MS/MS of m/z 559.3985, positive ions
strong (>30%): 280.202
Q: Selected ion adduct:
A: [2M+H]+
Q: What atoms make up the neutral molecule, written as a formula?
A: C15H25N3O2
Q: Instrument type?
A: Bruker timsTOF Pro 2
Q: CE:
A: 20 eV
Q: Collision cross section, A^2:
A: 242.0
